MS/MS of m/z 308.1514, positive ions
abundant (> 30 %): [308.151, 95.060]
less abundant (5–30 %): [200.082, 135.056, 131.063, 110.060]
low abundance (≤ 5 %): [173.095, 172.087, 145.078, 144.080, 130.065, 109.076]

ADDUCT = [M+H]+
CANDIDATE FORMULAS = C14H26FNOS2 (+0.5 ppm), C11H22ClF4N3 (+0.9 ppm), C17H17N5O (+2.6 ppm), C16H21NO5 (+7.0 ppm); 24 CHNOPSFCl formulas within 10 ppm
FORMULA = C17H17N5O
FRAGMENTS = 200.082 C11H10N3O+; 172.087 C10H10N3+; 135.056 C7H7N2O+; 109.076 C6H9N2+; 95.060 C5H7N2+
SMILES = Cc1ccc(NC(=O)c2ccc(-n3nc(C)cc3C)nc2)cn1
NAME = 6-(3,5-dimethyl-1H-pyrazol-1-yl)-N-(6-methylpyridin-3-yl)pyridine-3-carboxamide
INSTRUMENT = Bruker timsTOF Pro 2
COLLISION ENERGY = 20/40/60 eV combined
CCS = 184.4
